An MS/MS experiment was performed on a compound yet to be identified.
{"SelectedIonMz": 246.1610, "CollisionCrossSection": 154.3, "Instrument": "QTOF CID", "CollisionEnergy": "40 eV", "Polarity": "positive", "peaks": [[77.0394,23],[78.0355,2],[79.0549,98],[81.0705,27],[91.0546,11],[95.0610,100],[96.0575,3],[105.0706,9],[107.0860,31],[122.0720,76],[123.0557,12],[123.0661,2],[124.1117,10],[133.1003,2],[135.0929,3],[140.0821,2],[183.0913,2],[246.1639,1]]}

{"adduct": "[M+H-H2O]+", "formula": "C14H21N3O2", "name": "N-[3-(hydroxymethyl)bicyclo[2.2.1]heptan-2-yl]-2-(5-methyl-1H-pyrazol-3-yl)acetamide", "smiles": "Cc1cc(CC(=O)NC2C3CCC(C3)C2CO)n[nH]1"}
